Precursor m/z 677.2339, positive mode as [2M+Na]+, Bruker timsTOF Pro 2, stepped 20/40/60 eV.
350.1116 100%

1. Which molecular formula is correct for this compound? C17H17N3O4
2. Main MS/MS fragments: 350.1116 C17H17N3NaO4+
